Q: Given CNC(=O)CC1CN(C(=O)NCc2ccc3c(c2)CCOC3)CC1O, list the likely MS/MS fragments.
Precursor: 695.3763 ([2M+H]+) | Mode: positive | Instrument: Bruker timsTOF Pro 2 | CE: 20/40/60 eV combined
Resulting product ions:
big peaks: 159.1129, 348.1922. mid-size peaks: 147.0816, 185.0925. small peaks: 128.0724, 202.1208.
CCS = 248.5
